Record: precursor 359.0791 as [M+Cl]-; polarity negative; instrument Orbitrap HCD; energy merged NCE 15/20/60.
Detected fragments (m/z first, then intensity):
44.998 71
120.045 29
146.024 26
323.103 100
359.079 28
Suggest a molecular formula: C18H16N2O4. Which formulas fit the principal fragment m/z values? 323.103 C18H15N2O4-; 146.024 C8H4NO2-; 120.045 C7H6NO-. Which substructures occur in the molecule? lactam; alcohol; benzene ring. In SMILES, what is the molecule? c1cccc2c1C(=O)N(CCN1C(=O)c3ccccc3C1O)C2O.
